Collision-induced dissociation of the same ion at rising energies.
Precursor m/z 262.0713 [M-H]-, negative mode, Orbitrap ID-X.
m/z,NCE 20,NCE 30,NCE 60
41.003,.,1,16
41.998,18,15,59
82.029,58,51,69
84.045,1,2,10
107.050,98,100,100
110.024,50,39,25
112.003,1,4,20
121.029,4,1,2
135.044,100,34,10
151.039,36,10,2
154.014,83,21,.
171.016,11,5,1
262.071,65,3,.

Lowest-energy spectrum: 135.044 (C8H7O2-) on top. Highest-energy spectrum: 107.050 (C7H7O-) on top.
Question: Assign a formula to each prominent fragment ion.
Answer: 171.016 C6H5NO5-; 154.014 C6H4NO4-; 135.044 C8H7O2-; 112.003 C4H2NO3-; 110.024 C5H4NO2-; 107.050 C7H7O-; 84.045 C4H6NO-; 82.029 C4H4NO-
Question: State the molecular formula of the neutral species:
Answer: C13H13NO5
Question: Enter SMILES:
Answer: O=C(O)C1CCC(=O)N1C(=O)OCc1ccccc1
